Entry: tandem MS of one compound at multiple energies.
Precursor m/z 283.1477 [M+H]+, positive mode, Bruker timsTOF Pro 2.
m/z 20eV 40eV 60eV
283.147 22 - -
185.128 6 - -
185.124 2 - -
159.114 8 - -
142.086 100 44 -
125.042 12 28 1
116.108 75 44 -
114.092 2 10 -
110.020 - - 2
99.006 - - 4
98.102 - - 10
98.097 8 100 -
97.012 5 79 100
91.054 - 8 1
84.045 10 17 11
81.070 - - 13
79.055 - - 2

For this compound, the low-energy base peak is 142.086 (C7H12NO2+) and the high-energy base peak is 97.012 (C5H5S+).
formula: C14H22N2O2S
smiles: CC(Cc1ccsc1)NC(=O)N1CC(C)OC(C)C1
